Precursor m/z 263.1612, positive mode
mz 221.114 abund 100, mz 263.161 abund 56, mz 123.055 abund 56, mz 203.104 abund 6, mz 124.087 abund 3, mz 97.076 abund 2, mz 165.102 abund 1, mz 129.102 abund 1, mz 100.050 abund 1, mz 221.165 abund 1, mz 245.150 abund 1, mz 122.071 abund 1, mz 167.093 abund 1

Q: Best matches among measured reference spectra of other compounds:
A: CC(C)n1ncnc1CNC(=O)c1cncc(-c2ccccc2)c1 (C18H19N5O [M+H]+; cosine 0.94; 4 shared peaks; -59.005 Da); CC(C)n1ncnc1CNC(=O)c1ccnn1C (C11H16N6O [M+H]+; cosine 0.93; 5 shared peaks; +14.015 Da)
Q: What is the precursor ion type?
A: [M+H]+
Q: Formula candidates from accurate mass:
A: C12H18N6O (-1.1 ppm), C17H20F2 (+2.4 ppm), C11H22N2O5 (+4.0 ppm); 6 CHNOPSFCl formulas within 5 ppm
Q: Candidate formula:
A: C12H18N6O
Q: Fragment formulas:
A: 221.114 C9H13N6O+, 203.104 C9H11N6+, 124.087 C6H10N3+, 123.055 C6H7N2O+
Q: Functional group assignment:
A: amide; pyrazole
Q: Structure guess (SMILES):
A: Cc1cc(C(=O)NCc2nncn2C(C)C)n(C)n1
Q: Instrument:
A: Orbitrap ID-X
Q: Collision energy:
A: NCE 20
